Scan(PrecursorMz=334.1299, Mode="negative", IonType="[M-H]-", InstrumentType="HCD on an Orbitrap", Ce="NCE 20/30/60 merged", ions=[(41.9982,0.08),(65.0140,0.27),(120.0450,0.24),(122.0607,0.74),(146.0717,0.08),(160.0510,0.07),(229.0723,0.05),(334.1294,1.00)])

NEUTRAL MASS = 335.1382
PRECURSOR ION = C18H16N5O2-
FRAGMENTS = 122.0607 C7H8NO-; 120.0450 C7H6NO-; 41.9982 CNO-
DIAGNOSTIC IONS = 41.9982 = cyanate
FORMULA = C18H17N5O2
RDBE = 13
GROUPS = amide; phenol; aniline nitrogen; benzene ring; pyrimidine
SMILES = Cc1ccc(O)cc1Nc1ccnc(Nc2cccc(C(N)=O)c2)n1
NAME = Lck inhibitor 2
